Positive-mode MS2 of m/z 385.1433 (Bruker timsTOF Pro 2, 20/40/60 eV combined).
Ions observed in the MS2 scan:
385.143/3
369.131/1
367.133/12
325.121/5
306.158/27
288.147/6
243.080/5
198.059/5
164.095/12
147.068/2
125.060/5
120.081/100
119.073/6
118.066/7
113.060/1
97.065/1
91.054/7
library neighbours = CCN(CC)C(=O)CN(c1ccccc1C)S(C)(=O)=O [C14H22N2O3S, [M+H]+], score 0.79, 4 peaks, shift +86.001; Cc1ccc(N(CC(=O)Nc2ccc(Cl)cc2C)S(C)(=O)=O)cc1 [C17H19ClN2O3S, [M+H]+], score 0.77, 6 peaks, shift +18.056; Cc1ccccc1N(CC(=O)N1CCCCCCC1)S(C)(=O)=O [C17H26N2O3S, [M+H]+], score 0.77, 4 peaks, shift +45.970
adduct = [M+H]+
formula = C17H24N2O6S
precursor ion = C17H25N2O6S+
fragments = 306.158 C16H22N2O4+, 164.095 C9H12N2O+, 120.081 C8H10N+
smiles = Cc1ccccc1N(CC(=O)NC1(CC(=O)O)CCOCC1)S(C)(=O)=O
name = 2-(4-{2-[N-(2-methylphenyl)methanesulfonamido]acetamido}oxan-4-yl)acetic acid
